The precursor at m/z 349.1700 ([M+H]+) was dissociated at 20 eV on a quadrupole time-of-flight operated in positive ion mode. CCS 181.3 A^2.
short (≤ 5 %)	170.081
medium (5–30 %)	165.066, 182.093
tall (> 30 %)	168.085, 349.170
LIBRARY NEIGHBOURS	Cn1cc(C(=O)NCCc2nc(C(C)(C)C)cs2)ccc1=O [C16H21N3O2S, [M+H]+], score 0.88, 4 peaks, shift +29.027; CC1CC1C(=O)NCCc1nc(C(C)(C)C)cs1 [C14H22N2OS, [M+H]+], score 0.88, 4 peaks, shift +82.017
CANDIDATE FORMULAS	C12H19F3N8O (-1.9 ppm), C17H24N4O2S (+2.1 ppm), C9H23ClF2N8O2 (+7.7 ppm); 57 CHNOPSFCl formulas within 10 ppm
FORMULA	C17H24N4O2S
FRAGMENTS	182.093 C8H12N3O2+, 168.085 C9H14NS+, 165.066 C8H9N2O2+
SMILES	Cc1nn(C)c(=O)c(C(=O)NC(C)c2nc(C(C)(C)C)cs2)c1C
